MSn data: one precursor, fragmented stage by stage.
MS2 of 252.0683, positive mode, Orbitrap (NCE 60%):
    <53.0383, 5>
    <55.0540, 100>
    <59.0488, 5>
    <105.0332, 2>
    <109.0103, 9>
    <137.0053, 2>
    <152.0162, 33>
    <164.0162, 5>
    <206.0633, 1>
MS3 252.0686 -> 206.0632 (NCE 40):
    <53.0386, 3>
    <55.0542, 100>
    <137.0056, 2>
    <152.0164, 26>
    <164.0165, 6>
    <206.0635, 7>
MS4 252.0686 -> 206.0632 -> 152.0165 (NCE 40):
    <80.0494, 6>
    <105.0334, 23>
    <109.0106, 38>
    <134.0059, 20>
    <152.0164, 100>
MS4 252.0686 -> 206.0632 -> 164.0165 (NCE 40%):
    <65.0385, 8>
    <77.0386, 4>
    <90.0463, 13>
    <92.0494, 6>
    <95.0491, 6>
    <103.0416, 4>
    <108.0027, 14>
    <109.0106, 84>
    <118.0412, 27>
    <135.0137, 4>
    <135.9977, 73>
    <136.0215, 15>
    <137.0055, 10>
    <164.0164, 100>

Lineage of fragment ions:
C12H14NO3S+ -(CH2O2)-> C11H12NOS+ -(C4H6)-> C7H6NOS+
C12H14NO3S+ -(CH2O2)-> C11H12NOS+ -(C3H6)-> C8H6NOS+
How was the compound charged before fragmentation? [M+H]+. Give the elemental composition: C12H13NO3S. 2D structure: CC(C)C(C(=O)O)n1sc2ccccc2c1=O.
